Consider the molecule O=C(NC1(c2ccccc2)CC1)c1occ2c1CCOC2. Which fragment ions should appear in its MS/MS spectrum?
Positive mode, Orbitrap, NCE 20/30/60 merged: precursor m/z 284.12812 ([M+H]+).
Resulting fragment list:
65.03835 29 C5H5+
93.03327 14 C6H5O+
121.02827 51 C7H5O2+
135.08035 2
151.03894 100 C8H7O3+
284.12842 6 C17H18NO3+
